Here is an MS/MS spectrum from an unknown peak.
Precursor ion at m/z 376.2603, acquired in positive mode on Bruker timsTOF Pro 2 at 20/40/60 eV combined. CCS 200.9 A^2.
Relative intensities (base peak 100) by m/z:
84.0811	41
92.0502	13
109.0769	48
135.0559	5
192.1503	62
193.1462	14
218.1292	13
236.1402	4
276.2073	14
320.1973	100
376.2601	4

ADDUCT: [M+H]+
FORMULA: C21H33N3O3
SMILES: CC(C)CC(=O)N(Cc1ccccn1)C1CCN(C(=O)OC(C)(C)C)CC1
